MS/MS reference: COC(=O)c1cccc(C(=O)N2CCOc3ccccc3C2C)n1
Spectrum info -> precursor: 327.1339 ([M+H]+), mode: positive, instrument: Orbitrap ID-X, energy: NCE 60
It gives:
**Tall, >30%** 165.0658 [C8H9N2O2+]; 140.0341; 147.0552 [C8H7N2O+]
**Medium, 5-30%** 121.0394 [C6H5N2O+]; 163.0502 [C8H7N2O2+]; 45.0333 [C2H5O+]; 122.0234 [C6H4NO2+]; 103.0288 [C6H3N2+]; 92.0491 [C6H6N+]; 149.0343 [C7H5N2O2+]; 104.0128 [C6H2NO+]; 148.0391 [C8H6NO2+]
**Short, <5%** 193.0609 [C9H9N2O3+]; 78.0335 [C5H4N+]; 91.0539 [C7H7+]; 119.0600 [C7H7N2+]; 207.0767 [C10H11N2O3+]; 65.0383 [C5H5+]; 112.0390 [C5H6NO2+]; 120.0441 [C7H6NO+]
